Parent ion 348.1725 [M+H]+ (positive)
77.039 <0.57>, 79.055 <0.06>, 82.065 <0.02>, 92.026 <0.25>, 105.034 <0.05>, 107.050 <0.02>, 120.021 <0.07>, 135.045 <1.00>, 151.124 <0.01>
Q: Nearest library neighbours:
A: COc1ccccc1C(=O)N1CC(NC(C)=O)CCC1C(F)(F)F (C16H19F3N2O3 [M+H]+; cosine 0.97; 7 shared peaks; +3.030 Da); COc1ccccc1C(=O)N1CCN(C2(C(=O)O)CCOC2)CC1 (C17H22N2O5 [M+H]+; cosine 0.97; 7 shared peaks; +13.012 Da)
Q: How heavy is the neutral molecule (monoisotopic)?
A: 347.1645
Q: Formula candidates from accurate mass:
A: C11H28ClFN5O2P (-0.3 ppm), C9H24F2N7O3P (+1.7 ppm), C18H22FN3O3 (+2.0 ppm), C15H27Cl2N5 (+2.5 ppm), C9H27FN7O2PS (-4.7 ppm); 52 CHNOPSFCl formulas within 10 ppm
Q: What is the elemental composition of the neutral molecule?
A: C18H22FN3O3
Q: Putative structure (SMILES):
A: COc1ccccc1-c1nc(C2CCN(C(=O)C(C)(C)F)CC2)no1
Q: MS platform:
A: Bruker timsTOF Pro 2
Q: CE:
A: 60 eV
Q: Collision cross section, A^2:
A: 172.9
